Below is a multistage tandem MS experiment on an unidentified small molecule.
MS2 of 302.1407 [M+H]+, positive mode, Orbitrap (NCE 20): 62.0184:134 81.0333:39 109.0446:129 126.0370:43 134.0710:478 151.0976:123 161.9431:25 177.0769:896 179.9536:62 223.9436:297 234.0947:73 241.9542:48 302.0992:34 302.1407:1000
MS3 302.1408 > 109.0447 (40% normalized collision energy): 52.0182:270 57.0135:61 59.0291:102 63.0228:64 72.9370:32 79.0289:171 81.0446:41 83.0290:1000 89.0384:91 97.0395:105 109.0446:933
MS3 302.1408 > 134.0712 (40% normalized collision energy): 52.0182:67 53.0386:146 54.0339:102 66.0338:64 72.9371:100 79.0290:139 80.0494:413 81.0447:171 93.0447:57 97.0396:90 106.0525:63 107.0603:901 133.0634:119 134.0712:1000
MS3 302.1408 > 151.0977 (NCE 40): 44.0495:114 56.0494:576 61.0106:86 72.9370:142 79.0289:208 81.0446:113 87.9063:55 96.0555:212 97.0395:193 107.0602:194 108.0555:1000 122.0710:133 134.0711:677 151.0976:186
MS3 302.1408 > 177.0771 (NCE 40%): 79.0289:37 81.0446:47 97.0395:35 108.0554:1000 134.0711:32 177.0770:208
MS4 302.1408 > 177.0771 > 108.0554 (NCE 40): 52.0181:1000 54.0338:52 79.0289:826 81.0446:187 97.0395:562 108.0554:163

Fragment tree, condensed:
C15H17FN5O+ -(C8H11N5O)-> C7H6F+
C15H17FN5O+ -(C8H9FN2O)-> C7H8N3+
C15H17FN5O+ -(C8H6FNO)-> C7H11N4+
C15H17FN5O+ -(C7H8FN)-> C8H9N4O+ -(C3H3NO)-> C5H6N3+
- What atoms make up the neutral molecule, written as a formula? C15H16FN5O
- Predicted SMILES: O=C(NCc1ccc(F)cc1)NC1CN(c2cnccn2)C1
